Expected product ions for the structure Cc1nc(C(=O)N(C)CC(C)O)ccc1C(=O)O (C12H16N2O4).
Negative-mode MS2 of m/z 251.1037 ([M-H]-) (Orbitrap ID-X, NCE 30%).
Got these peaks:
m/z: 43.018 Int.: 5 <C2H3O->
m/z: 86.061 Int.: 14 <C4H8NO->
m/z: 92.050 Int.: 100 <C6H6N->
m/z: 120.045 Int.: 4 <C7H6NO->
m/z: 133.077 Int.: 69 <C8H9N2->
m/z: 135.093 Int.: 53 <C8H11N2->
m/z: 136.040 Int.: 4 <C7H6NO2->
m/z: 149.072 Int.: 74 <C8H9N2O->
m/z: 161.072 Int.: 3 <C9H9N2O->
m/z: 163.088 Int.: 2 <C9H11N2O->
m/z: 164.026 Int.: 3
m/z: 207.114 Int.: 22 <C11H15N2O2->
